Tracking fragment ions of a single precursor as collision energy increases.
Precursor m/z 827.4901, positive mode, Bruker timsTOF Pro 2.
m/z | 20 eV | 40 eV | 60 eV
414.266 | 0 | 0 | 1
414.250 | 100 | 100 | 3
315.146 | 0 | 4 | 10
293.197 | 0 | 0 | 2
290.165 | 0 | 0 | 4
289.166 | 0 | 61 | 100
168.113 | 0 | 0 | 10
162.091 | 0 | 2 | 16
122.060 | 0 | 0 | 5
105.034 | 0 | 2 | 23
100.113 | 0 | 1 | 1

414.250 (C22H32N5O3+) dominates at low energy and 289.166 (C15H21N4O2+) at high energy.
Which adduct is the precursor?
[2M+H]+
Assigned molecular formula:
C22H31N5O3
Annotation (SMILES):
CC(C)(NC(=O)c1ccccc1)c1noc(CCCNC(=O)NC2CCCCC2)n1
Known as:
N-[2-(5-{3-[(cyclohexylcarbamoyl)amino]propyl}-1,2,4-oxadiazol-3-yl)propan-2-yl]benzamide
